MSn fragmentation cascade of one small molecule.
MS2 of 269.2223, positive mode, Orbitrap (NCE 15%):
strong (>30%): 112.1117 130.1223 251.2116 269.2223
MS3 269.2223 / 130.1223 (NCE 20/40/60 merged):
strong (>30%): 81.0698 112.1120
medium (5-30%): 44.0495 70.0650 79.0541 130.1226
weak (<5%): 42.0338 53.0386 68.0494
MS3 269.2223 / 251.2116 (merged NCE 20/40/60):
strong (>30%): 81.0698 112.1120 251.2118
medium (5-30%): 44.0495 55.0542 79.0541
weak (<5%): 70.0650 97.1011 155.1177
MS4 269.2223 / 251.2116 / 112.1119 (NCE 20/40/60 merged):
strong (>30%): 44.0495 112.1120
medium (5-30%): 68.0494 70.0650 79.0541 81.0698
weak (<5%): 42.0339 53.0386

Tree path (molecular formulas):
C15H29N2O2+, minus C8H13NO gives C7H16NO+
C15H29N2O2+, minus H2O gives C15H27N2O+, minus C8H13NO gives C7H14N+
Question: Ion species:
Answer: [M+H]+
Question: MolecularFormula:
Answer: C15H28N2O2
Question: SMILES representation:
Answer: CN(CC1(O)CCCC1)C(=O)NC1CCCCCC1
